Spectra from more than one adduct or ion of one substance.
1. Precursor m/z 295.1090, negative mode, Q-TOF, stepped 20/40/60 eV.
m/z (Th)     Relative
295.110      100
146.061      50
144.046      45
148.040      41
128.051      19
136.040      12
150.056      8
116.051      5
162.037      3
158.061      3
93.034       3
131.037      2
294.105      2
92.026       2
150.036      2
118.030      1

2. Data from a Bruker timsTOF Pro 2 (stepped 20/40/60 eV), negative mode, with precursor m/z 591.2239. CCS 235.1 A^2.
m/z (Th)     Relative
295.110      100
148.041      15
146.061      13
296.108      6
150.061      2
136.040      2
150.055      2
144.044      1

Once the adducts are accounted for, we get 296.1163 from 295.1090 as [M-H]-, 296.1156 from 591.2239 as [2M-H]-.
FORMULA: C17H16N2O3
FRAGMENTS: from the [2M-H]- precursor, 295.110 C17H15N2O3-; 148.041 C8H6NO2-; 146.061 C9H8NO-
SMILES: O=C1CC(CNC(=O)c2cccc(O)c2)c2ccccc2N1
